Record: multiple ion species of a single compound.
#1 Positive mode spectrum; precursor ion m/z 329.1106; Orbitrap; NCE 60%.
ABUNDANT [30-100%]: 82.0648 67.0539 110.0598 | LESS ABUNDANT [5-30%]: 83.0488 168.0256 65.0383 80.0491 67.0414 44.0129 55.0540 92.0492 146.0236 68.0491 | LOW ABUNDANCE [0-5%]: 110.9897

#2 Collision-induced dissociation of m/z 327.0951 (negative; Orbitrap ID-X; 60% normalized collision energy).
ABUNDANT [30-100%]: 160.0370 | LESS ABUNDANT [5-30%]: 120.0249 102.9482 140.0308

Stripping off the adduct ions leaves 328.1033 from 329.1106 as [M+H]+; 328.1024 from 327.0951 as [M-H]-.
{"formula": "C15H15F3N2O3", "fragments": "from the [M+H]+ precursor, 168.0256 C8H4F2NO+; 110.0598 C6H8NO+; 83.0488 C5H7O+; 82.0648 C5H8N+; 67.0539 C5H7+", "smiles": "O=C(NCC(OC)c1ccco1)Nc1ccccc1C(F)(F)F"}
